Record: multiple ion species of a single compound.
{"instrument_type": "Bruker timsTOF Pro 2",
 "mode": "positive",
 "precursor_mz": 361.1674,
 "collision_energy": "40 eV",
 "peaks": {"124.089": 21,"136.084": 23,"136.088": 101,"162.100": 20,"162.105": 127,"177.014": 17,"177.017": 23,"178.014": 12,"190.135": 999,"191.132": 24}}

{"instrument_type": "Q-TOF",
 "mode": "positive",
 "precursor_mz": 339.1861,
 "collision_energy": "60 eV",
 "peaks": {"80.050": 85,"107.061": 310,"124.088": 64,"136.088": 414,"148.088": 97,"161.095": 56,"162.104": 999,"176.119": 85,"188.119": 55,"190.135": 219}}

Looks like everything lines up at 338.1782 from 361.1674 as [M+Na]+, 338.1788 from 339.1861 as [M+H]+ neutral.
- Determine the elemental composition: C16H26N4O2S
- Interpreted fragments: from the [M+H]+ precursor, 190.135 C11H16N3+; 162.104 C9H12N3+; 148.088 C8H10N3+; 136.088 C7H10N3+; 107.061 C6H7N2+
- Elucidated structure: Cc1cnc(N2CCCC(S(=O)(=O)NC3CCCC3)C2)nc1C
